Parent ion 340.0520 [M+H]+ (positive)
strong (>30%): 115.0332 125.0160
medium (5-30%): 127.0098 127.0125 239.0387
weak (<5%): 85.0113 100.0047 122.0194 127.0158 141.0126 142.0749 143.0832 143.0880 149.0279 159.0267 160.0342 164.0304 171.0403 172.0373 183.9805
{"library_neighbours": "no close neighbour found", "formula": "C14H14ClN3O3S", "precursor_ion": "C14H15ClN3O3S+", "diagnostic_ions": "125.0160 = chlorobenzyl", "smiles": "CCc1nnsc1C(=O)N(CC(=O)O)Cc1ccc(Cl)cc1", "instrument": "Bruker timsTOF Pro 2", "collision_energy": "40 eV", "ccs": "174.3"}
